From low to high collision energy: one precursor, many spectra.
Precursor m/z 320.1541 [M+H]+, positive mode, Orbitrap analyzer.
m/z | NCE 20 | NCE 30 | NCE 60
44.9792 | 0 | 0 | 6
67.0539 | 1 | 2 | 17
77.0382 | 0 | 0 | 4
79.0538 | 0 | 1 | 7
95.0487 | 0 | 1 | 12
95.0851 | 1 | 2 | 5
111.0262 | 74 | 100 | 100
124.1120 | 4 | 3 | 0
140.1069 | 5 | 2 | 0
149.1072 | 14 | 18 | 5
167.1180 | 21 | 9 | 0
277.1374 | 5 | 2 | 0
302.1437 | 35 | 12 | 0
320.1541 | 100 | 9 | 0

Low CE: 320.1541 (C15H22N5OS+) most intense. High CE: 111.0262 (C6H7S+) most intense.
Question: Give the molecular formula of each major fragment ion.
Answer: 302.1437 C15H20N5S+, 111.0262 C6H7S+, 95.0487 C6H7O+, 67.0539 C5H7+
Question: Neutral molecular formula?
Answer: C15H21N5OS
Question: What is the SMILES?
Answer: C1C2CCC(O)CC2CN1c1nnnn1CCc1cccs1
